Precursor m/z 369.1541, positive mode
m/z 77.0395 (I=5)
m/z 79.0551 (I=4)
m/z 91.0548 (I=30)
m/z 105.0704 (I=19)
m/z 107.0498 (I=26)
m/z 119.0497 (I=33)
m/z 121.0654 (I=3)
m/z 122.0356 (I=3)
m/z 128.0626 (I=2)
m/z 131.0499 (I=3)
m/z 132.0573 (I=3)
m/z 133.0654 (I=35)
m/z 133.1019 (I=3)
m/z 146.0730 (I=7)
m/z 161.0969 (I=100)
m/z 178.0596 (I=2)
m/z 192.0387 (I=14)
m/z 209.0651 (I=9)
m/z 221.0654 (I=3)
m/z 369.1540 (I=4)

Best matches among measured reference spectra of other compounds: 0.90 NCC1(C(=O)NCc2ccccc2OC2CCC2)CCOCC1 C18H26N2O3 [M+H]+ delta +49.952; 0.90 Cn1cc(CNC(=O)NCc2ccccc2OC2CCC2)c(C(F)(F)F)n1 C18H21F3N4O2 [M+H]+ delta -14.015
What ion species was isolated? [M+H]+
Formula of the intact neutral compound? C17H19F3N4O2
Output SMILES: O=C(NCc1ccccc1OC1CCC1)Nc1ccn(CC(F)(F)F)n1
Instrument: Bruker timsTOF Pro 2
Which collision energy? stepped 20/40/60 eV
Collision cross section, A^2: 182.7
